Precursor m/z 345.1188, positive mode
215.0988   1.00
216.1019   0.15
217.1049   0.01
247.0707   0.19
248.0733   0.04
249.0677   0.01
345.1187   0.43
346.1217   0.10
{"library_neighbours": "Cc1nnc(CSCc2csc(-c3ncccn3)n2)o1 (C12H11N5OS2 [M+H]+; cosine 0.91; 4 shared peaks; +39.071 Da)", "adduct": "[M+H]+", "neutral_mass": "344.1107", "formula": "C17H17FN4OS", "groups": "thioether; benzene ring; pyrazole; aryl fluoride", "smiles": "Cc1nnc(CSCc2nn(-c3ccc(F)cc3)c3c2CCC3)o1", "instrument": "Bruker timsTOF Pro 2", "collision_energy": "20 eV", "ccs": "178.5"}
